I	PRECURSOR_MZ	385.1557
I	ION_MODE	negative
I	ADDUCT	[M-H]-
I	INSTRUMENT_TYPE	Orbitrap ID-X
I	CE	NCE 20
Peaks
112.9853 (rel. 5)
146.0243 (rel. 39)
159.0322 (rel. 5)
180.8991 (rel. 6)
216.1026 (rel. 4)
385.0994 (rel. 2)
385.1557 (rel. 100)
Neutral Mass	386.1630
Formula	C24H22N2O3
Groups	amide; imide; benzene ring
Smiles	CC(C)CC(C(=O)Nc1ccc2ccccc2c1)N1C(=O)c2ccccc2C1=O
